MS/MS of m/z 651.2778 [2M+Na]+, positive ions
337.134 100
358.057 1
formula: C18H19FN2O2
precursor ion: C36H38F2N4NaO4+
instrument: Bruker timsTOF Pro 2
collision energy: 20 eV
ccs: 254.8
